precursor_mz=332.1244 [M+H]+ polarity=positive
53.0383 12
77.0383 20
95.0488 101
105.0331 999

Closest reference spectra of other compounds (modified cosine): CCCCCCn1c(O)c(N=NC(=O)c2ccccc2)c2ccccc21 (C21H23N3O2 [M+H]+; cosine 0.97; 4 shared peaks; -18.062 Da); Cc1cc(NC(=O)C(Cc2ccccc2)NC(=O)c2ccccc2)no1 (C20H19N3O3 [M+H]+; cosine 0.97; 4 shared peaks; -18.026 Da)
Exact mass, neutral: 331.1168
Possible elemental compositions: C16H17N3O5 (+0.9 ppm), C11H20F3N3O3S (-1.9 ppm), C13H18FN3O6 (-2.5 ppm), C12H21F3NO4P (+3.3 ppm); 28 CHNOPSFCl formulas within 5 ppm
Chemical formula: C16H17N3O5
Can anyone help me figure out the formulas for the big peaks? 105.0331 C7H5O+
Hydrogen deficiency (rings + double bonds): 10
Translate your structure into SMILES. O=C(Nc1ccn(C2CC(O)C(CO)O2)c(=O)n1)c1ccccc1
What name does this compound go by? N4-Benzoyl-2'-deoxycytidine
Instrument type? Orbitrap ID-X
CE: NCE 60
